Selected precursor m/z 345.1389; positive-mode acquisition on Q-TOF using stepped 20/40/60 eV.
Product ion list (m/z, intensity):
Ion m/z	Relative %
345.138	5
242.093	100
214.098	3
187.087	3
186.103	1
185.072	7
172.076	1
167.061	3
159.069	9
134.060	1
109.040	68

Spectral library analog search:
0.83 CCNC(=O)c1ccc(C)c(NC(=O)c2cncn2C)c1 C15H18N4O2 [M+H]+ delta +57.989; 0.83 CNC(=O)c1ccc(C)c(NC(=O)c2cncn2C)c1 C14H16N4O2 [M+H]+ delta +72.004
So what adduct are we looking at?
[M+H]+
Which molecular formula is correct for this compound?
C17H20N4O2S
Give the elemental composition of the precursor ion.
C17H21N4O2S+
What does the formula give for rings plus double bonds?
10
SMILES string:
Cc1ccc(C(=O)N2CCSCC2)cc1NC(=O)c1cnn(C)c1
